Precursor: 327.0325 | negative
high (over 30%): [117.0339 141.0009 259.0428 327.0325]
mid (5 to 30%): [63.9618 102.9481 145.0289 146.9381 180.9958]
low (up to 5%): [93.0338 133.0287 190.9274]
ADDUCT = [M-H]-
CANDIDATE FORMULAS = C6H16F3N4O2PS2 (-2.0 ppm), C17H12O5S (-2.3 ppm), C12H11Cl2FN6 (-2.6 ppm), C9H11ClF2N4O5 (+3.6 ppm), C9H10F6O6 (+4.9 ppm); 55 CHNOPSFCl formulas within 5 ppm
FORMULA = C17H12O5S
FRAGMENTS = 180.9958 C8H5O3S-, 145.0289 C9H5O2-, 141.0009 C6H5O2S-, 117.0339 C8H5O-, 63.9618 O2S-
SMILES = O=C(CS(=O)(=O)c1ccccc1)c1cc2ccccc2oc1=O
INSTRUMENT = Orbitrap ID-X
COLLISION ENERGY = NCE 20/30/60 merged
